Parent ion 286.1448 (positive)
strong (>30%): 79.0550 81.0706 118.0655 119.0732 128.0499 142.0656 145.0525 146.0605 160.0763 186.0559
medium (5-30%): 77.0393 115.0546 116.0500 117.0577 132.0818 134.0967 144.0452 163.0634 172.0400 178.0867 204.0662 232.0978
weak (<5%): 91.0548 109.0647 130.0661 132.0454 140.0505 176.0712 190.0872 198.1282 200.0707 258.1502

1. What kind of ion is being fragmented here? [M+H]+
2. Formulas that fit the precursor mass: C11H25Cl2N3O (+0.2 ppm), C17H19NO3 (+3.6 ppm), C12H20ClN5O (+6.6 ppm); 23 CHNOPSFCl formulas within 10 ppm
3. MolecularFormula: C17H19NO3
4. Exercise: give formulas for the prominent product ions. 146.0605 C9H8NO+, 142.0656 C10H8N+, 81.0706 C6H9+
5. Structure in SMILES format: COC(=O)c1ccc2c(c1)CCN2C(=O)C1CC=CCC1
6. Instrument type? Bruker timsTOF Pro 2
7. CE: 40 eV
8. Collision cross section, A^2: 169.5
